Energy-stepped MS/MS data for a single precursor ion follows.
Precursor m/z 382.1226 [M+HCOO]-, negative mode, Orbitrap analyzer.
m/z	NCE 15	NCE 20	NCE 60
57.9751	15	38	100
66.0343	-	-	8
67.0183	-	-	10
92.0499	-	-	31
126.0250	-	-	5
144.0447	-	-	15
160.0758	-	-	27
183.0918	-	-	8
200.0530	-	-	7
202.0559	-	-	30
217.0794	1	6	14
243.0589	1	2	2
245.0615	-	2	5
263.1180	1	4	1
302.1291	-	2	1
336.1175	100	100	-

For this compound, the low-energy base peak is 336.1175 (C19H18N3OS-) and the high-energy base peak is 57.9751 (CNS-).
Question: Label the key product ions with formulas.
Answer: 336.1175 C19H18N3OS-, 217.0794 C12H13N2S-, 160.0758 C10H10NO-, 92.0499 C6H6N-, 57.9751 CNS-
Question: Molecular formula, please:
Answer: C19H19N3OS
Question: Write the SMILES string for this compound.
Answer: CC1=C(C(=O)Nc2ccccc2)C(c2ccccc2)NC(=S)N1C
